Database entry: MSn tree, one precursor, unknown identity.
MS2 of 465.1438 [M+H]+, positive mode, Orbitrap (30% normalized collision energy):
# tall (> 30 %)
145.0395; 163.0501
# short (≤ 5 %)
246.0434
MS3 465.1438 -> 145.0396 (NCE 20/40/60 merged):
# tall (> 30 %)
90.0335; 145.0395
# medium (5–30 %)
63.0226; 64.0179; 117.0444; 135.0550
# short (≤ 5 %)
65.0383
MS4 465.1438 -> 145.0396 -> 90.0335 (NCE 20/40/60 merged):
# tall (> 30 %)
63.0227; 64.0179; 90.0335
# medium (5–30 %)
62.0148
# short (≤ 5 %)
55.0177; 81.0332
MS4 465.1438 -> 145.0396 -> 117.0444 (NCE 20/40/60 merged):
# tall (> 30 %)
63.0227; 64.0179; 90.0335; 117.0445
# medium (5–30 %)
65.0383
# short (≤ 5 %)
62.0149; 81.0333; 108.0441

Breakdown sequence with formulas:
C23H22ClN6O3+ -(C15H17ClN4O2)-> C8H5N2O+ -(C2HNO)-> C6H4N+
C23H22ClN6O3+ -(C15H17ClN4O2)-> C8H5N2O+ -(CO)-> C7H5N2+
FORMULA: C23H21ClN6O3
SMILES: n1cn2ccccc2c1C(=O)N1CCc2nc(-c3ccc(Cl)nc3)nc(OCCOC)c2C1
NAME: THPP-1
